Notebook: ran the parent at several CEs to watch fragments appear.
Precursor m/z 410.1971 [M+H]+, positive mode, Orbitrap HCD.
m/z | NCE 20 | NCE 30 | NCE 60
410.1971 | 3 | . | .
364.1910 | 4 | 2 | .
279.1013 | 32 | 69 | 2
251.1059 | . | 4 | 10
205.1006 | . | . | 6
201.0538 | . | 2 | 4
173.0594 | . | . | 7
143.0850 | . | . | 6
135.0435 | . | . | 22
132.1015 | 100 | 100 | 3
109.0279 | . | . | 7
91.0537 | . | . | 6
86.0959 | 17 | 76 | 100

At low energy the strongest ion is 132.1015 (C6H14NO2+), but at high energy 86.0959 (C5H12N+) outgrows it.
Question: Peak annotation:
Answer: 279.1013 C18H15O3+; 251.1059 C17H15O2+; 132.1015 C6H14NO2+; 86.0959 C5H12N+
Question: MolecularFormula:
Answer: C24H27NO5
Question: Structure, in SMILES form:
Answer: Cc1c(Cc2ccccc2)c(=O)oc2c(CNC(CC(C)C)C(=O)O)c(O)ccc12
Question: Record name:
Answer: EiM07-17296
